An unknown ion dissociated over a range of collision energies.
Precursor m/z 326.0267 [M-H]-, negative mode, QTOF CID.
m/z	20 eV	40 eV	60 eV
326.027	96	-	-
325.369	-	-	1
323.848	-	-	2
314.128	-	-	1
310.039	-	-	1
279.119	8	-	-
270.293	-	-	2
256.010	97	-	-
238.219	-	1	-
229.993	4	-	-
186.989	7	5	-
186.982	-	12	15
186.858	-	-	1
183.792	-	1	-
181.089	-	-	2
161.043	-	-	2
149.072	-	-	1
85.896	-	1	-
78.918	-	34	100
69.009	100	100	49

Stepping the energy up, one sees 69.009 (C2HN2O-) lose its lead to 78.918 (Br-).
{"fragments": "256.010 C9H11BrN3O-; 78.918 Br-; 69.009 C2HN2O-", "formula": "C11H14BrN5O2", "smiles": "CC(C)c1n[nH]c(C(=O)NC(C)c2ncon2)c1Br"}
